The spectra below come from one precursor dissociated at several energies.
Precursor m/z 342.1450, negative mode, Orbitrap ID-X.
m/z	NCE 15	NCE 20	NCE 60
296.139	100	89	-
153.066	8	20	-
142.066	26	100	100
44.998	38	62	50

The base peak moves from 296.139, C17H18N3O2-, at the lowest energy to 142.066, C10H8N-, at the highest.
1. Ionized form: [M+HCOO]-
2. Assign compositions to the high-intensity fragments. 296.139 C17H18N3O2-, 153.066 C7H9N2O2-, 142.066 C10H8N-
3. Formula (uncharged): C17H19N3O2
4. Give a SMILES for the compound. O=C(NCC(=O)N1CCCC1)Nc1ccc2ccccc2c1
